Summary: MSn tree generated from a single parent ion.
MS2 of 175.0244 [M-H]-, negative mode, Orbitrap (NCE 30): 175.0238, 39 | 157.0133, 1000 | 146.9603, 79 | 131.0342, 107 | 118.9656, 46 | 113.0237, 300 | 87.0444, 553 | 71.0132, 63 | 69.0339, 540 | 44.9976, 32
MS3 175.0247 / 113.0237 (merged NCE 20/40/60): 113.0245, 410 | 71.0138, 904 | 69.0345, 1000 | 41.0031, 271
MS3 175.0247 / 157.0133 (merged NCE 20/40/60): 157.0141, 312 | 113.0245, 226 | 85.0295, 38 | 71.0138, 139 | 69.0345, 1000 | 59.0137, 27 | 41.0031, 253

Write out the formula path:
C6H7O6-, minus CH2O3 gives C5H5O3-
C6H7O6-, minus H2O gives C6H5O5-
{"formula": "C6H8O6", "smiles": "O=C(O)CC(CC(=O)O)C(=O)O", "name": "Tricarballylic acid"}
